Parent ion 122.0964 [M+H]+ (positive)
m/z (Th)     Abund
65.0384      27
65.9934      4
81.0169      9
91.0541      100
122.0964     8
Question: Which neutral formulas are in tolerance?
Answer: C8H11N (-0.2 ppm)
Question: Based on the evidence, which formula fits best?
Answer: C8H11N
Question: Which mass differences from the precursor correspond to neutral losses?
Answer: CH5N (methylamine) to 91.0541
Question: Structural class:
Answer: Phenylmethylamines
Question: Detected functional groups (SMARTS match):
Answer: secondary amine, benzene ring
Question: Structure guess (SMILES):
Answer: CNCc1ccccc1
Question: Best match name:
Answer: N-methylbenzylamine
Question: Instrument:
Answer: Orbitrap ID-X
Question: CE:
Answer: merged NCE 15/20/60
